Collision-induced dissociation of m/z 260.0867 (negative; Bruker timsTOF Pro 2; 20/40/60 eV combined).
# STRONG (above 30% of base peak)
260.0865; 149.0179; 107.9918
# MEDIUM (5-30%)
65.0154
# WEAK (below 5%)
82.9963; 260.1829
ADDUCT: [M-H]-
CANDIDATE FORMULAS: C5H17ClFN7S (+0.4 ppm), C13H15N3OS (+1.5 ppm), C15H16ClNO (+7.4 ppm); 23 CHNOPSFCl formulas within 10 ppm
FORMULA: C13H15N3OS
FRAGMENTS: 149.0179 C7H5N2S-, 82.9963 C4H3S-, 65.0154 C3HN2-
SMILES: C1CC1C(C)NC(=O)c1cc(-c2cccs2)n[nH]1
NAME: N-(1-cyclopropylethyl)-3-(thiophen-2-yl)-1H-pyrazole-5-carboxamide
